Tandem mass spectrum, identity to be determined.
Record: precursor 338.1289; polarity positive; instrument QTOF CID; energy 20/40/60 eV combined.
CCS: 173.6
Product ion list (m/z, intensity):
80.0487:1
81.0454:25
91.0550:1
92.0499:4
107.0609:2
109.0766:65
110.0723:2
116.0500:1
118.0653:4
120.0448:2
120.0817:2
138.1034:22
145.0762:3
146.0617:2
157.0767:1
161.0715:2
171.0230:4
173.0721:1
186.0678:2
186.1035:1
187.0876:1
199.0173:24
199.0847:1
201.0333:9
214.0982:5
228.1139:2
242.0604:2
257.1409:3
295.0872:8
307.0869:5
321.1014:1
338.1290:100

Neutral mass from [M+H]+: 338.1289 - 1.0073 = 337.1216 Da.
63 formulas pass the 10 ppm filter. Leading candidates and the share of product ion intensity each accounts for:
C11H20FN5O4S -1.1 ppm, 91%
C14H19N5O3S +2.3 ppm, 97%
C17H15F4N3 +4.2 ppm, 91%
C9H20ClN9OS +4.8 ppm, 92%
Fragments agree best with C14H19N5O3S, which has 8 rings plus double bonds and a +2.3 ppm error.
MS2 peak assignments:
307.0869 C13H15N4O3S+, loss of methylamine (CH5N)
295.0872 C12H15N4O3S+, loss of C2H5N
214.0982 C12H12N3O+, loss of C2H8N2O2S
201.0333 C7H9N2O3S+, loss of C7H11N3
199.0173 C7H7N2O3S+, loss of C7H13N3
138.1034 C7H12N3+, loss of C7H8N2O3S
109.0766 C6H9N2+, loss of C8H11N3O3S
92.0499 C6H6N+, loss of C8H14N4O3S
81.0454 C4H5N2+, loss of C10H15N3O3S
Fragment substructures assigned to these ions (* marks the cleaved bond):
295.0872 *n1cc(CN(C)C(=O)c2cc(S(*)(=O)=O)cnc2C)cn1
201.0333 *C(=O)c1cc(S(N)(=O)=O)cnc1C
199.0173 *C(=O)c1cc(S(N)(=O)=O)cnc1C
138.1034 *N(C)Cc1cnn(CC)c1
This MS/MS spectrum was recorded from CCn1cc(CN(C)C(=O)c2cc(S(N)(=O)=O)cnc2C)cn1, which has the formula C14H19N5O3S.
